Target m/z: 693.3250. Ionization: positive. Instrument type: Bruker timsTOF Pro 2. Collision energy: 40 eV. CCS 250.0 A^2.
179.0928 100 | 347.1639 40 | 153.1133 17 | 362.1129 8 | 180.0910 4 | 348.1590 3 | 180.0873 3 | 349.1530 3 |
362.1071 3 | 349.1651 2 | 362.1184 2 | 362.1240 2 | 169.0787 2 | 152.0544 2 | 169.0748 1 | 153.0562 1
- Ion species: [2M+H]+
- From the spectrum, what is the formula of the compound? C16H22N6OS
- The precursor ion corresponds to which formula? C32H45N12O2S2+
- Tentative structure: CC(NC(=O)NCCc1nnc2n1CCC2)c1csc(C2CC2)n1
